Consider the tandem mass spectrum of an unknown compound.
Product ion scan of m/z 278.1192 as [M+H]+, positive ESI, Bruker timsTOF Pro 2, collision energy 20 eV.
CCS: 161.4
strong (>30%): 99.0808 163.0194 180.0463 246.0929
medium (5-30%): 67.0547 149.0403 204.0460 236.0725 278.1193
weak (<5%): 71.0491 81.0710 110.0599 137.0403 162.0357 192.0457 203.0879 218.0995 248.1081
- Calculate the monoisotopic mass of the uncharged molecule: 277.1114
- Can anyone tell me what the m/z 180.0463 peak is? C9H7FNO2+
- What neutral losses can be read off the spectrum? CH4O (methanol) to 246.0929
- Give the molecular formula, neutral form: C15H16FNO3
- Please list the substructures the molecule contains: amide, methoxy, benzene ring, furan, aryl fluoride
- 2D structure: COCC(NC(=O)c1cc2cc(F)ccc2o1)C1CC1
